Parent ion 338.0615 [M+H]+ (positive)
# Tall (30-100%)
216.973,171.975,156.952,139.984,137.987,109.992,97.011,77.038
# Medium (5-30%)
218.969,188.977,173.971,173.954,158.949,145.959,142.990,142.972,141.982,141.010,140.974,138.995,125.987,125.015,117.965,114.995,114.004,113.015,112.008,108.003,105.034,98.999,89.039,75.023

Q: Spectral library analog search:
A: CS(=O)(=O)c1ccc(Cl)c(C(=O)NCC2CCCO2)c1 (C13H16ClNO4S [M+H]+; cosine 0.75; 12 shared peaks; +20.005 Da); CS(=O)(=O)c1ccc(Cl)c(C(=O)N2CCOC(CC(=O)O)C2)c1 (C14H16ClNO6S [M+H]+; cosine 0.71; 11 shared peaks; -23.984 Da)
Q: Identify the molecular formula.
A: C16H16ClNO3S
Q: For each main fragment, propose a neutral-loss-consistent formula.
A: 216.973 C8H6ClO3S+, 171.975 C7H5ClOS+, 156.952 C6H2ClOS+, 137.987 C7H3ClO+, 77.038 C6H5+
Q: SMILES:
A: CCc1cccc(NC(=O)c2ccc(Cl)c(S(C)(=O)=O)c2)c1
Q: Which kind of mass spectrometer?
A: Bruker timsTOF Pro 2
Q: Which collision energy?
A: 60 eV
Q: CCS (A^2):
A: 183.5
